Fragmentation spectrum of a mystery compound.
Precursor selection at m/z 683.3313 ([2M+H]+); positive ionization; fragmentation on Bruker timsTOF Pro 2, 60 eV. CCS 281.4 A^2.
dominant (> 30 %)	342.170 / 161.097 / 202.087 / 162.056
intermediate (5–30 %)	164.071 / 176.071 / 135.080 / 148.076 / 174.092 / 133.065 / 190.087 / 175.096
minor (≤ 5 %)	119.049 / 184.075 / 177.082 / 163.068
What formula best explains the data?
C20H23NO4
Propose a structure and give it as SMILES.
CCc1ccc(OCC(O)COc2ccc3c(c2)CCC(=O)N3)cc1
